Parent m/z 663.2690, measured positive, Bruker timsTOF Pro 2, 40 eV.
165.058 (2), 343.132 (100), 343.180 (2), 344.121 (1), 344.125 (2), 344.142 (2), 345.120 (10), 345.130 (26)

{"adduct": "[2M+Na]+", "formula": "C16H21ClN4O", "smiles": "CC(C)c1nnc(CN2CCN(c3cccc(Cl)c3)CC2)o1"}
